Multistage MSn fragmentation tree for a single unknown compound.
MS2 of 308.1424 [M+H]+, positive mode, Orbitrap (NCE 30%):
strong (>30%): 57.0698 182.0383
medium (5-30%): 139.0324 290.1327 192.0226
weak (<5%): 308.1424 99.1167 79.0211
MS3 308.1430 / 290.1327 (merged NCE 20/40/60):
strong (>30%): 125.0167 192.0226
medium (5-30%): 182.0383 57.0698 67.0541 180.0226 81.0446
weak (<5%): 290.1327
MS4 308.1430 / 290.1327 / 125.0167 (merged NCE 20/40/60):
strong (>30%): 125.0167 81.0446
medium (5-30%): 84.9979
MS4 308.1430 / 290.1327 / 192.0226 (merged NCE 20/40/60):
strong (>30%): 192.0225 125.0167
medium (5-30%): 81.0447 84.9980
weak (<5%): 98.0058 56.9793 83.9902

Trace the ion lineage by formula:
C15H22N3O2S+, minus H2O gives C15H20N3OS+, minus C10H15NO gives C5H5N2S+
C15H22N3O2S+, minus H2O gives C15H20N3OS+, minus C7H14 gives C8H6N3OS+
formula: C15H21N3O2S
smiles: CCCC(CCC)C(=O)Nc1c(C)nc2sccn2c1=O
